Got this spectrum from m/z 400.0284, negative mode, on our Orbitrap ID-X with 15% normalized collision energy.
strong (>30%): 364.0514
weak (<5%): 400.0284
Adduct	[M+Cl]-
Candidate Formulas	C16H19Cl2F2NS (+1.8 ppm), C22H8FN3O2 (-2.9 ppm), C16H16ClN3O3S (-3.0 ppm), C16H13ClFN3O4 (+3.1 ppm), C13H15F3N3O2PS (+4.2 ppm); 66 CHNOPSFCl formulas within 5 ppm
Formula	C16H16ClN3O3S
Fragments	364.0514 C16H15ClN3O3S-
Class	Benzenesulfonamides
Name	Indapamide
Smiles	CC1Cc2ccccc2N1NC(=O)c1ccc(Cl)c(S(N)(=O)=O)c1
